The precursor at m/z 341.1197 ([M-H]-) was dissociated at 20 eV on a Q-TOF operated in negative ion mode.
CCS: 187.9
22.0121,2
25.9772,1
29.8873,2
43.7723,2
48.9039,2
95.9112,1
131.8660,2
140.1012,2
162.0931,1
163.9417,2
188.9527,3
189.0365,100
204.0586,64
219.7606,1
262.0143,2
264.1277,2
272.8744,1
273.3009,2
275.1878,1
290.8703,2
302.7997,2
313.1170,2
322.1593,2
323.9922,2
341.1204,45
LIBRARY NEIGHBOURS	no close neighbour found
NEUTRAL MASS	342.1263
FORMULA	C16H18N6OS
PRECURSOR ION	C16H17N6OS-
FRAGMENTS	204.0586 C10H10N3S-
RDBE	11
SMILES	CSc1cnn(-c2ccccc2)c1NC(=O)NCc1ccnn1C
